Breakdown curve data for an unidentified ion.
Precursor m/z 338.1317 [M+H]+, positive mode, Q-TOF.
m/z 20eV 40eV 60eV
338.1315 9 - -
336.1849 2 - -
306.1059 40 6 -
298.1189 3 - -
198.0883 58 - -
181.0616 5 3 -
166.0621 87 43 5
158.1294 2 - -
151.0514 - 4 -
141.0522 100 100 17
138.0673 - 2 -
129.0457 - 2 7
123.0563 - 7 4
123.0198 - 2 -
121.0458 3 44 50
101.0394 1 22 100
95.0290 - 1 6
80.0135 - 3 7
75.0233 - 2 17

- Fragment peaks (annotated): 306.1059 C15H14F2N3O2+; 198.0883 C8H12N3O3+; 141.0522 C8H7F2+; 75.0233 C6H3+
- Formula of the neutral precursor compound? C16H17F2N3O3
- Assigned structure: COCCn1nc(C(=O)NC(C)c2cc(F)ccc2F)ccc1=O
